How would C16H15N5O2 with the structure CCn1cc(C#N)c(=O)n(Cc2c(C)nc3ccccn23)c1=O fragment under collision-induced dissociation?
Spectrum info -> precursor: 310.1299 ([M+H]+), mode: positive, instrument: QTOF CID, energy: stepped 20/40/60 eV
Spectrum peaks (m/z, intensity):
310.132;999 <C16H16N5O2+> | 188.083;874 | 146.084;368 <C9H10N2+> | 145.077;420 <C9H9N2+> | 133.076;42 <C8H9N2+> | 132.068;67 <C8H8N2+> | 131.061;72 <C8H7N2+>
